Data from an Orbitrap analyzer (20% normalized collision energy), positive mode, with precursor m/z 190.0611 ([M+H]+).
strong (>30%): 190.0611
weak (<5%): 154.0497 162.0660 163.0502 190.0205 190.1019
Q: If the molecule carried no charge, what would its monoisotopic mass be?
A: 189.0538
Q: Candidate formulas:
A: C9H7N3O2 (0.0 ppm), C6H11ClF3N (+3.2 ppm), C4H10F3N3S (-4.9 ppm)
Q: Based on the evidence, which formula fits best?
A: C9H7N3O2
